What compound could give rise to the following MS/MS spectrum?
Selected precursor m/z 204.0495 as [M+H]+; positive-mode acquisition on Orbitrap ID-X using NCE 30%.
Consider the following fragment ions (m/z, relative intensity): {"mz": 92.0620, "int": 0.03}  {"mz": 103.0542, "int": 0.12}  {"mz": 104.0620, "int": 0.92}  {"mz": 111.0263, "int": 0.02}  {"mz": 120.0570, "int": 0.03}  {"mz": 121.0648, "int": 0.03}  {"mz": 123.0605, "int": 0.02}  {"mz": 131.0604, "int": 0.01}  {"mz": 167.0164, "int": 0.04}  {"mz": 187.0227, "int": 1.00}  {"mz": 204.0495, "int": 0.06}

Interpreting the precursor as [M+H]+ gives M = 204.0495 - 1.0073, i.e. 203.0422 Da.
Against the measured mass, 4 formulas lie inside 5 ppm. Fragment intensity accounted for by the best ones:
C6H4F3N5 +1.7 ppm, 45%
C8H10FNO2S +2.9 ppm, 100%
C7H9NO6 -3.8 ppm, 1%
Since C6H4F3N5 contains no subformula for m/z 104.0620, and C8H10FNO2S yields C8H8+, the latter is preferred.
Going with C8H10FNO2S here - most fragments fit it, +2.9 ppm off, RDBE 4.
Fragment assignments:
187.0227 C8H8FO2S+, loss of ammonia (H3N)
167.0164 C8H7O2S+, loss of FH4N
104.0620 C8H8+, loss of FH3NO2S
103.0542 C8H7+, loss of FH4NO2S
Bond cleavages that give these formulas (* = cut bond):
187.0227 *CCc1ccc(S(=O)(=O)F)cc1
167.0164 *CCc1ccc(S(*)(=O)=O)cc1
104.0620 *CCc1ccc(*)cc1
103.0542 *CCc1ccc(*)cc1
Confirmed: O=S(=O)(F)c1ccc(CCN)cc1 (C8H10FNO2S).
What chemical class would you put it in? Phenethylamines
